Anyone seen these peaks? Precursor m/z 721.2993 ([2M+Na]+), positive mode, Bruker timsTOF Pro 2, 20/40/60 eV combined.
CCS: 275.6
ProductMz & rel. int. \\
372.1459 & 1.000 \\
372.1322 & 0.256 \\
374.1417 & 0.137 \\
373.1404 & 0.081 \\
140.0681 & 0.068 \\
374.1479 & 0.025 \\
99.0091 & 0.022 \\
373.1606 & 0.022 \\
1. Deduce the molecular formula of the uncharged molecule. C18H24ClN3O2
2. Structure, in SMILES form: Cc1c(C(=O)N(C)C(CO)c2ccc(Cl)cc2)cnn1CC(C)C
